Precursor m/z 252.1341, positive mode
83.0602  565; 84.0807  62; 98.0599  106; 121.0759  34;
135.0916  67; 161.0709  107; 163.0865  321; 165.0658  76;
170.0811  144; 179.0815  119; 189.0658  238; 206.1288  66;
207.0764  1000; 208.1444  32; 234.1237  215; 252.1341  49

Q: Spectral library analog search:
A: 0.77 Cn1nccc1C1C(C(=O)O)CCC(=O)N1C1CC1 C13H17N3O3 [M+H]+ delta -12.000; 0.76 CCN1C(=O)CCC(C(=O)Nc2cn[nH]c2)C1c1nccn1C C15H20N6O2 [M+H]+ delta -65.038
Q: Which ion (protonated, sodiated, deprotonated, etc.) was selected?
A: [M+H]+
Q: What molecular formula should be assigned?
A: C12H17N3O3
Q: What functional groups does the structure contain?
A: carboxylic acid; lactam; imidazole
Q: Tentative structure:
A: CCN1C(=O)CCC(C(=O)O)C1c1nccn1C
Q: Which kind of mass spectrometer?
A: Orbitrap ID-X
Q: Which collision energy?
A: 30% (normalized)
